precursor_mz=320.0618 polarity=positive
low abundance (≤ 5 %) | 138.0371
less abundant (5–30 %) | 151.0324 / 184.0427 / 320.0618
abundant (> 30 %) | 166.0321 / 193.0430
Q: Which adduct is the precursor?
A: [M+H]+
Q: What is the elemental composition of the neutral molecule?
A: C15H14ClN3OS
Q: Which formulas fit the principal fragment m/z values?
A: 193.0430 C9H9N2OS+; 151.0324 C7H7N2S+
Q: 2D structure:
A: Cc1sc2nc(CNc3ccccc3Cl)[nH]c(=O)c2c1C
Q: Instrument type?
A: Orbitrap ID-X
Q: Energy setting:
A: NCE 20/30/60 merged
